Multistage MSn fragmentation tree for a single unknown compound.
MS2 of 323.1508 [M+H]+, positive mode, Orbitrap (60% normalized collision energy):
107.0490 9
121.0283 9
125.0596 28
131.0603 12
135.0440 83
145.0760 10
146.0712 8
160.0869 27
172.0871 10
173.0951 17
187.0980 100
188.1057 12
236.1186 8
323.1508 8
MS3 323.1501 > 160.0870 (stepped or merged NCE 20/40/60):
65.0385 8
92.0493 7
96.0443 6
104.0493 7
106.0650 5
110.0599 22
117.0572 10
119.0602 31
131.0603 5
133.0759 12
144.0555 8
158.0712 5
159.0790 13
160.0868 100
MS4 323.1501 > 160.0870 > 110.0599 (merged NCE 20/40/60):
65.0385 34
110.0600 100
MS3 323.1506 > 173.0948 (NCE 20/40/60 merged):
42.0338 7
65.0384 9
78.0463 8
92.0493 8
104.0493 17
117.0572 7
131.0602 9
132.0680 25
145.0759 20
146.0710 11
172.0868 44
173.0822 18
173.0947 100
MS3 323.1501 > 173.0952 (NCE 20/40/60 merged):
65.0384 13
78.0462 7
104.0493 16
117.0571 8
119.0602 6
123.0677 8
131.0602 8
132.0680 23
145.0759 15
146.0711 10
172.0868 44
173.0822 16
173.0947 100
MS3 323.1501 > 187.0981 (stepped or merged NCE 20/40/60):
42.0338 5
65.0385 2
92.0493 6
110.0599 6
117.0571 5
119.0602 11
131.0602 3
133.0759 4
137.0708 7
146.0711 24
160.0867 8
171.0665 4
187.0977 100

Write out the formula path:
C18H19N4O2+ -(C9H9NO2)-> C9H10N3+
C18H19N4O2+ -(C8H8NO2)-> C10H11N3+
C18H19N4O2+ -(C8H8O2)-> C10H11N4+
Which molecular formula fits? C18H18N4O2
What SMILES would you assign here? COc1cccc(C(=O)NCc2ccnc(-c3cnn(C)c3)c2)c1
